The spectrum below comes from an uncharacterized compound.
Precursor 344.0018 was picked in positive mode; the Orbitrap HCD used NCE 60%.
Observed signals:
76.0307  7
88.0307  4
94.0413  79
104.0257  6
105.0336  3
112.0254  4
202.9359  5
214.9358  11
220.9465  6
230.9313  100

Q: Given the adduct [M+H]+, what is the neutral mass? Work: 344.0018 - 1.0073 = 342.9945 Da.
Elemental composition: C10H10IN5O, +4.4 ppm, RDBE 8.
So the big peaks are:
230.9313 C7H4IO+, loss of C3H7N5
214.9358 C7H4I+, loss of C3H7N5O
202.9359 C6H4I+, loss of C4H7N5O
104.0257 C7H4O+, loss of C3H7IN5
76.0307 C6H4+, loss of C4H7IN5O
It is N-(2-ethyl-2H-tetrazol-5-yl)-2-iodobenzamide, C10H10IN5O; SMILES string n1nc(NC(=O)c2ccccc2I)nn1CC.
